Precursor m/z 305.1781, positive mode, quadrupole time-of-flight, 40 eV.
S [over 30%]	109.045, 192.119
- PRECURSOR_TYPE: [M+H]+
- Formula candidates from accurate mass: C8H23ClF2N8 (+2.0 ppm), C16H21FN4O (+2.9 ppm), C16H24N4S (-4.4 ppm), C19H20N4 (+6.7 ppm); 17 CHNOPSFCl formulas within 10 ppm
- Which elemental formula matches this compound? C16H21FN4O
- Peak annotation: 192.119 C12H15FN+; 109.045 C7H6F+
- Compound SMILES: COCc1n[nH]c(C2CCCCN2Cc2ccccc2F)n1
- Identify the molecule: 1-[(2-fluorophenyl)methyl]-2-[3-(methoxymethyl)-1H-1,2,4-triazol-5-yl]piperidine
